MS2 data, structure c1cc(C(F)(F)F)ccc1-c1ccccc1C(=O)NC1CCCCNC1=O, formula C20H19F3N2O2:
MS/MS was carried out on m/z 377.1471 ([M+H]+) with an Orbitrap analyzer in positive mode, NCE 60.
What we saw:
[84.081, 5] C5H10N+; [152.062, 18] C12H8+; [201.051, 100] C13H7F2+; [221.058, 13] C13H8F3+; [249.052, 32] C14H8F3O+
